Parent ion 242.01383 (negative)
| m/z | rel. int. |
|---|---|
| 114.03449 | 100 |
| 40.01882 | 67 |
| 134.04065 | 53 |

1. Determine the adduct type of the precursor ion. [M+Cl]-
2. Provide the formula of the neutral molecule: C9H6FN3O2
3. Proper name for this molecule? 1-(4-fluorophenyl)-1H-1,2,3-triazole-4-carboxylic acid
4. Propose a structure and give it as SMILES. O=C(O)c1cn(-c2ccc(F)cc2)nn1
5. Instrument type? Orbitrap ID-X
6. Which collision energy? NCE 60
